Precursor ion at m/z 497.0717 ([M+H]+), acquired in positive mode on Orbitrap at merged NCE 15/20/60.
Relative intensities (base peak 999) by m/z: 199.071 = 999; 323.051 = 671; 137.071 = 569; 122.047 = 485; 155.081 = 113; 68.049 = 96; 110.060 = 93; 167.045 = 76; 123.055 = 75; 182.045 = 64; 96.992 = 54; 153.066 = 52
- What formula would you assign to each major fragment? 323.051 C11H13F2N2O5S+; 199.071 C6H13F2N2OS+; 182.045 C8H8NO4+; 167.045 C7H7N2O3+; 96.992 C2H3F2S+
- Annotation, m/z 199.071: C6H13F2N2OS+
- MolecularFormula: C15H18F2N6O7S2
- Note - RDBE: 9
- Notes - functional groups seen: carboxylic acid, amide, lactam, alcohol, methoxy, thioether
- Name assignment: Flomoxef
- Proposed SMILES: COC1(NC(=O)CSC(F)F)C(=O)N2C(C(=O)O)=C(CSc3nnnn3CCO)COC21
